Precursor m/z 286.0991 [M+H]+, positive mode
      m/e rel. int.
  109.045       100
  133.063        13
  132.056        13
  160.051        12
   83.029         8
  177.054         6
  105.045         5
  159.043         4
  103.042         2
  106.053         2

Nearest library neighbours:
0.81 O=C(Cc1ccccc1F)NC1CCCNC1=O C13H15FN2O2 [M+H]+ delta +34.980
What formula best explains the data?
C15H12FN3O2
Can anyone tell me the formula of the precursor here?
C15H13FN3O2+
Which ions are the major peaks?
177.054 C8H7N3O2+; 160.051 C8H6N3O+; 132.056 C7H6N3+; 109.045 C7H6F+
Loss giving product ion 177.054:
C7H6F
Which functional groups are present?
carboxylic acid, aniline nitrogen, benzene ring, pyrazole, aryl fluoride
Connectivity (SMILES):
O=C(O)c1n[nH]c2ccc(NCc3cccc(F)c3)cc12
Instrument:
Bruker timsTOF Pro 2
Collision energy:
40 eV
CCS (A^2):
168.8
